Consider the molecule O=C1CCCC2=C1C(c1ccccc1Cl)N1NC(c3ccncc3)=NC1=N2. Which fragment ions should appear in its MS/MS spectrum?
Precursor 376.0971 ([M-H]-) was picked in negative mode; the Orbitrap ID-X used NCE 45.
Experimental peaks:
160.050:63 175.005:13 203.011:36 211.086:53 243.042:28 255.042:23 297.053:100 376.094:96
